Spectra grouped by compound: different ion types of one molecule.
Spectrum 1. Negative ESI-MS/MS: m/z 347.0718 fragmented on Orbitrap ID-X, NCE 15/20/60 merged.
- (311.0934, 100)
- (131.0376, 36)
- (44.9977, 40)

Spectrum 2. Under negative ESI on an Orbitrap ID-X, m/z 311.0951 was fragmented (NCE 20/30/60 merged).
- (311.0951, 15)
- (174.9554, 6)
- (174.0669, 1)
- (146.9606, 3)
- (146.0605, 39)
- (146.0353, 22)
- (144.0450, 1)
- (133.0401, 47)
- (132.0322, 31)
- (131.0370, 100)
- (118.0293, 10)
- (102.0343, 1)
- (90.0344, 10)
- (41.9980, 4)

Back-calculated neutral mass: 312.1024 from 347.0718 as [M+Cl]-; 312.1024 from 311.0951 as [M-H]-.
Which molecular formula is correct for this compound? C16H13FN4O2
Exercise: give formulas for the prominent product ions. from the [M-H]- precursor, 146.0605 C9H8NO-; 146.0353 C7H4N3O-; 118.0293 C7H4NO-; 90.0344 C6H4N-; 41.9980 CNO-
Report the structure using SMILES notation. CC(C(=O)Nc1ccc(F)cc1)n1nnc2ccccc2c1=O
